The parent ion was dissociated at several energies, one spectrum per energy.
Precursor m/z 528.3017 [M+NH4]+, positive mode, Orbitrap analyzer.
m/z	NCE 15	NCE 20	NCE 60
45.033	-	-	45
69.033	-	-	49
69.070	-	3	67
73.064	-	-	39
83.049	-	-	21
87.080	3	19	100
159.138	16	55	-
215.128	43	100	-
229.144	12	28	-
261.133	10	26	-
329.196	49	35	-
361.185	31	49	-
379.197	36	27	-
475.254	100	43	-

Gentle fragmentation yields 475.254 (C23H39O10+) as the main ion, while stronger fragmentation makes 87.080 (C5H11O+) the main ion.
1. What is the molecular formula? C23H42O12
2. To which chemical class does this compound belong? Depsipeptides
3. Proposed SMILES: CCC(C)C(O)C(=O)OC(C(=O)OC(C(=O)OCC(O)C(O)C(O)C(O)CO)C(C)CC)C(C)C
